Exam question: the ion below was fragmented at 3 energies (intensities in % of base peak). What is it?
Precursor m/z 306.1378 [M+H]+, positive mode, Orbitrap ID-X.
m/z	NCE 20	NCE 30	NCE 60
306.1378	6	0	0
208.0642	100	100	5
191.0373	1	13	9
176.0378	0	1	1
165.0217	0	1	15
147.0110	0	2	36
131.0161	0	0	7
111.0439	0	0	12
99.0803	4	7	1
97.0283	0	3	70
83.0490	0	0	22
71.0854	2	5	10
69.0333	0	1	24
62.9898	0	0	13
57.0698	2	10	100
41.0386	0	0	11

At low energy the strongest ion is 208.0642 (C7H14NO4S+), but at high energy 57.0698 (C4H9+) outgrows it.
- For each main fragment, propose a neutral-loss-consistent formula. 208.0642 C7H14NO4S+; 191.0373 C7H11O4S+; 165.0217 C5H9O4S+; 147.0110 C5H7O3S+; 111.0439 C6H7O2+; 97.0283 C5H5O2+; 83.0490 C5H7O+; 69.0333 C4H5O+
- What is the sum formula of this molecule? C13H23NO5S
- Candidate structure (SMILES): COC(=O)C1(CNC(=O)CC(C)(C)C)CC1S(C)(=O)=O
